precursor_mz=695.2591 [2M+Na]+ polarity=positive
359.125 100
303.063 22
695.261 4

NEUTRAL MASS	336.1353
FORMULA	C16H21ClN4O2
PRECURSOR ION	C32H42Cl2N8NaO4+
INSTRUMENT	Bruker timsTOF Pro 2
COLLISION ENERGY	20/40/60 eV combined
CCS	268.9
